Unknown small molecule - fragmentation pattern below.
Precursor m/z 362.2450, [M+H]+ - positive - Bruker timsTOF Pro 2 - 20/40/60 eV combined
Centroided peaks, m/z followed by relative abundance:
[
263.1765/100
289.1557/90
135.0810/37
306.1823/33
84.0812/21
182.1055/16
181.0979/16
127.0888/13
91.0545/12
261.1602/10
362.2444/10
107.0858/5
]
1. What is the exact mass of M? 361.2365
2. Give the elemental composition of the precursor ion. C20H32N3O3+
3. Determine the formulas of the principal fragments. 306.1823 C16H24N3O3+, 289.1557 C16H21N2O3+, 263.1765 C15H23N2O2+, 182.1055 C9H14N2O2+, 181.0979 C9H13N2O2+, 135.0810 C9H11O+, 127.0888 C6H11N2O+, 84.0812 C5H10N+
4. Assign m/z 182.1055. C9H14N2O2+
5. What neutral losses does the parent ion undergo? C4H8 (butene) to 306.1823
6. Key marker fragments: 84.0812 = tetrahydropyridinium (piperidine type)
7. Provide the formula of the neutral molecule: C20H31N3O3
8. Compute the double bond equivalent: 7
9. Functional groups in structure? amide, urea, benzene ring, piperidine
10. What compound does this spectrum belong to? N-tert-butyl-4-[2-(3-methylphenoxy)propanamido]piperidine-1-carboxamide
11. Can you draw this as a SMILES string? Cc1cccc(OC(C)C(=O)NC2CCN(C(=O)NC(C)(C)C)CC2)c1
